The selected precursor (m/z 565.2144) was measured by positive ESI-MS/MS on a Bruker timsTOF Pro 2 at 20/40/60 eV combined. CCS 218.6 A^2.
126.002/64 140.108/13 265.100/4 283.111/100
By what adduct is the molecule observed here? [2M+H]+. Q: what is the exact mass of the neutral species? 282.1038. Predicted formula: C13H18N2O3S. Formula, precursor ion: C26H37N4O6S2+. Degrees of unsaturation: 6. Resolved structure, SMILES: Cc1nscc1C(=O)N1CCCCC1CCC(=O)O.
